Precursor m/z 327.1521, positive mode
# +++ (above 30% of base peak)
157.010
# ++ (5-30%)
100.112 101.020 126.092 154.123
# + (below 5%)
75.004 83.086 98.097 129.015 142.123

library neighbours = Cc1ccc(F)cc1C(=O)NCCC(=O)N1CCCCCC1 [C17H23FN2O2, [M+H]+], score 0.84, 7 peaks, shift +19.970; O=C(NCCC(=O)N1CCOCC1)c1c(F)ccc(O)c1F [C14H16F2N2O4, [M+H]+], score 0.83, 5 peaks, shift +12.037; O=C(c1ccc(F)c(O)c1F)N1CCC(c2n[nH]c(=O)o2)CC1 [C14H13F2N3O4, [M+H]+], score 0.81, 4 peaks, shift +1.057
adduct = [M+H]+
formula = C16H20F2N2O3
smiles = O=C(NCCC(=O)N1CCCCCC1)c1c(O)cc(F)cc1F
instrument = Bruker timsTOF Pro 2
collision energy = 60 eV
ccs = 175.6
